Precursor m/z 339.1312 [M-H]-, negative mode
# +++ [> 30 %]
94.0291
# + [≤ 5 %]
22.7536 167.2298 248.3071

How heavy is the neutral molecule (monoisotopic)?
340.1399
Identify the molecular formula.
C17H19F3N2O2
Peak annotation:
94.0291 C5H4NO-
Anyone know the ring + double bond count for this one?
8
Resolved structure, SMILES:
NC(=O)C1CN(C(=O)C2(Cc3ccccc3)CC2)CC1C(F)(F)F
MS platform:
Bruker timsTOF Pro 2
Which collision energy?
20 eV
Collision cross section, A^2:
182.6
